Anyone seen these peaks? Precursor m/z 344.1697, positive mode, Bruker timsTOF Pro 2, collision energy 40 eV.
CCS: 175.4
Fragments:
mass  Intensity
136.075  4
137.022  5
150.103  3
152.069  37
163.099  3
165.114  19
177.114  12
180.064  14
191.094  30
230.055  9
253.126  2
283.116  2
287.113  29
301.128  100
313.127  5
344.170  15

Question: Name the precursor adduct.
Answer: [M+H]+
Question: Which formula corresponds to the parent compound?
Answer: C15H20F3N5O
Question: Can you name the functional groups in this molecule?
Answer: amide; tertiary amine; aniline nitrogen; pyrrolidine; pyrimidine; trifluoromethyl
Question: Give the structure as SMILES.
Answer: CN1CC(C(=O)Nc2cncnc2N2CCCC2)C(C(F)(F)F)C1
